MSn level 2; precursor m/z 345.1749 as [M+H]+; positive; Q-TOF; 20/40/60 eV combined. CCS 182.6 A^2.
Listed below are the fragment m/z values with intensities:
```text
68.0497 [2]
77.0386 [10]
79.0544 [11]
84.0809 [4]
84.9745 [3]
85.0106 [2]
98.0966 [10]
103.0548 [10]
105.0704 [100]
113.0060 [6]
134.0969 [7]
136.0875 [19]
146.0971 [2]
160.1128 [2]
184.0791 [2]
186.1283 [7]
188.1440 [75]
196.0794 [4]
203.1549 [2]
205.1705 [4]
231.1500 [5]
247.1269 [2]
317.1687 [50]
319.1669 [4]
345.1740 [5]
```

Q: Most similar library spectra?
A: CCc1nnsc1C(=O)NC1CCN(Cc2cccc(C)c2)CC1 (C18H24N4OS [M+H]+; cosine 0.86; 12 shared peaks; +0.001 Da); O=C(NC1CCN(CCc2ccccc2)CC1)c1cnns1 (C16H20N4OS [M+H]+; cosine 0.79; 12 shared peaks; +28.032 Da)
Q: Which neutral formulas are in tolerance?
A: C18H24N4OS (+1.6 ppm), C10H20N10O4 (+2.1 ppm), C15H28N4OS2 (-8.2 ppm); 50 CHNOPSFCl formulas within 10 ppm
Q: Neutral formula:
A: C18H24N4OS
Q: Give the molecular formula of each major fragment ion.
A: 188.1440 C13H18N+; 105.0704 C8H9+; 79.0544 C6H7+
Q: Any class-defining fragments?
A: 84.0809 = tetrahydropyridinium (piperidine type), 77.0386 = phenyl
Q: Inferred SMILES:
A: CCc1nnsc1C(=O)NC1CCN(CCc2ccccc2)CC1
